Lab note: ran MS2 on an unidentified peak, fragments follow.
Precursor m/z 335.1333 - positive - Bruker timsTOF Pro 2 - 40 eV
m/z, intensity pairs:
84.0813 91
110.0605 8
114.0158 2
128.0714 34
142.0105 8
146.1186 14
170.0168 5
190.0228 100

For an [M+H]+ ion, the uncharged species has mass 335.1333 - 1.0073 = 334.1260 Da.
10 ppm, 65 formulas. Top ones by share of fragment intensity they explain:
C15H21ClF2N2O2 +0.2 ppm, 100%
C13H17F3N4O3 +2.2 ppm, 100%
C10H19ClN8O3 -2.5 ppm, 100%
C11H22N6O2S2 +4.4 ppm, 100%
C16H16F2N4O2 +5.7 ppm, 100%
Tie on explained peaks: C13H17F3N4O3 vs C10H19ClN8O3. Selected C13H17F3N4O3 at +2.2 ppm, RDBE 6.
Peak-by-peak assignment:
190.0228 C6H3F3N3O+, loss of C7H15NO2
146.1186 C7H16NO2+, loss of C6H2F3N3O
128.0714 C6H10NO2+, loss of C7H8F3N3O
110.0605 C6H8NO+, loss of C7H10F3N3O2
84.0813 C5H10N+, loss of C8H8F3N3O3; tetrahydropyridinium (piperidine type)
Structural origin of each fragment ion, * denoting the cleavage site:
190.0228 *C(=O)Nc1ccc(C(F)(F)F)nn1
146.1186 *N1CCCC(OCCO)C1
128.0714 *OC1CCCN(C(*)=O)C1
110.0605 *C(=O)N1CCCC(*)C1
All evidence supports C13H17F3N4O3 with the connectivity O=C(Nc1ccc(C(F)(F)F)nn1)N1CCCC(OCCO)C1.
